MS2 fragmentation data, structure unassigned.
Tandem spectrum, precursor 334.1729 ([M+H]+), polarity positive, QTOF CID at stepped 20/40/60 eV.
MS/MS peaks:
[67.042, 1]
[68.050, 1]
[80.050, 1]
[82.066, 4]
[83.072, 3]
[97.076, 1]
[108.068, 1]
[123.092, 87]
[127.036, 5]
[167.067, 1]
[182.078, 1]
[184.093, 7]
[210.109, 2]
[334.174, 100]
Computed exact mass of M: 333.1653
What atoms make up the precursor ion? C18H22F2N3O+
Which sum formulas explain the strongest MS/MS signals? 184.093 C10H12F2N+; 127.036 C7H5F2+; 123.092 C7H11N2+; 82.066 C5H8N+
m/z 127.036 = C7H5F2+
Proposed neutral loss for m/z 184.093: C8H10N2O
Which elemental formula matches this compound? C18H21F2N3O
Total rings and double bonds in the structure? 9
Substructures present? amide; benzene ring; pyrrolidine; pyrazole; aryl fluoride
Output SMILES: Cc1n[nH]c(C)c1C(C)C(=O)N1CCC(c2c(F)cccc2F)C1
